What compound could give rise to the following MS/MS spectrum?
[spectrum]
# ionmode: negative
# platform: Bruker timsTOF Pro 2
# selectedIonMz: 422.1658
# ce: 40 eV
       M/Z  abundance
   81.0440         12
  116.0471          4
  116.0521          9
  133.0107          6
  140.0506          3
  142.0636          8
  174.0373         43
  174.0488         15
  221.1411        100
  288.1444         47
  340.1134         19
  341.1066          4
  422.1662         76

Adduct [M-H]- -> M = 422.1658 + 1.0073 = 423.1731 Da
Mass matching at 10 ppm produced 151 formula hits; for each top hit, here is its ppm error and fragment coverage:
C13H27FN9O2PS +0.2 ppm, 100%
C22H25N5O2S +0.4 ppm, 100%
C20H27FN3O4P +1.8 ppm, 100%
C10H25F3N9O4P +2.7 ppm, 100%
Same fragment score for C22H25N5O2S and C20H27FN3O4P; reported formula C22H25N5O2S (error +0.4 ppm, RDBE 13).
Working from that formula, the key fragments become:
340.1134 C18H18N3O2S-, loss of C4H6N2
221.1411 C11H17N4O-, loss of C11H7NOS
174.0373 C10H8NS-, loss of C12H16N4O2
81.0440 C4H5N2-, loss of C18H19N3O2S
Answer: C22H25N5O2S, O=C(c1cnc(Cc2ccccc2)s1)N1CCC(CNC(=O)c2cnn(C)c2)CC1
Remember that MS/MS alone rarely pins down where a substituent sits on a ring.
